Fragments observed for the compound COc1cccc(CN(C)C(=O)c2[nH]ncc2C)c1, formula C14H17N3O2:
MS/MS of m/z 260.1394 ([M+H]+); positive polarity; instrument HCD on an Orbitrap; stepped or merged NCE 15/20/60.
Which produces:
idx	m/z (Th)	I(rel)	annotation
1	65.0387	59	C5H5+
2	77.0388	29	C6H5+
3	78.0466	53	C6H6+
4	91.0545	433	C7H7+
5	95.0495	93	C6H7O+
6	106.0417	36	C7H6O+
7	121.0648	1000	C8H9O+
8	203.1181	26
9	260.1399	83	C14H18N3O2+
